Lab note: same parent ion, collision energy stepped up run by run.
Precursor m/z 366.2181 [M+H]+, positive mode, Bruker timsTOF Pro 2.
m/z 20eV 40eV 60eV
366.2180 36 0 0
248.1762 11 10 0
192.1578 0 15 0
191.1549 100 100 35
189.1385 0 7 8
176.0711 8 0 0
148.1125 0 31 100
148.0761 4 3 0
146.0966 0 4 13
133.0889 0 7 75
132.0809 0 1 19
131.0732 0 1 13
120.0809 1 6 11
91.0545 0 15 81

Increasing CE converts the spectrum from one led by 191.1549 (C12H19N2+) to one led by 148.1125 (C10H14N+).
1. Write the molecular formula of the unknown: C22H27N3O2
2. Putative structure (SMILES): Cc1cccc(N2CCN(C(=O)CNC(=O)Cc3ccccc3)CC2)c1C
